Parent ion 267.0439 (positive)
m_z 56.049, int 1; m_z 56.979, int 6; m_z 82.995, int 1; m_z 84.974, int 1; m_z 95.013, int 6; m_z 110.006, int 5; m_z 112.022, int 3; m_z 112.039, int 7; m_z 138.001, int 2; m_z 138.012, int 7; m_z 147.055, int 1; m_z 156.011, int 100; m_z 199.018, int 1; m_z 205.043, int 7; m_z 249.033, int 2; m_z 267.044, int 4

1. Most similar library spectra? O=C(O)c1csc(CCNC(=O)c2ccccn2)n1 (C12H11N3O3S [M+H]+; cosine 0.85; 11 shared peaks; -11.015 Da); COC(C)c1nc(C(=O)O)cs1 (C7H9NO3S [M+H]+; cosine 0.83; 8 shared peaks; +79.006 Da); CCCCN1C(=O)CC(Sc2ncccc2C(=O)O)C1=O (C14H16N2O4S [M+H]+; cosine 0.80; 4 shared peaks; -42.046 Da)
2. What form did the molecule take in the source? [M+H]+
3. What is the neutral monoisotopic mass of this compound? 266.0361
4. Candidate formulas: C11H10N2O4S (+1.9 ppm), C14H7ClN4 (+2.6 ppm), C14H9F3S (-4.1 ppm), C16H7FO3 (-4.9 ppm); 24 CHNOPSFCl formulas within 5 ppm
5. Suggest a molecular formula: C11H10N2O4S
6. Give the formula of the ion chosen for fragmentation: C11H11N2O4S+
7. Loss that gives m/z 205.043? CH2O3
8. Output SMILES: O=C(O)c1csc(CCNC(=O)c2ccco2)n1
9. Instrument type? Orbitrap ID-X
10. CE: merged NCE 20/30/60
